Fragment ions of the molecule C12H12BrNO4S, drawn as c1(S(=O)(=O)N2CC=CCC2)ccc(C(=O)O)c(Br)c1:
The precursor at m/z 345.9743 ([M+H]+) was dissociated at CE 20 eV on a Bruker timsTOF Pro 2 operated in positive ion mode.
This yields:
291.9281 999 C8H7BrNO4S+
262.9019 648 C7H4BrO4S+
226.9443 122
198.9399 114 C7H4BrO2+
Ion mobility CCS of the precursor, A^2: 166.6
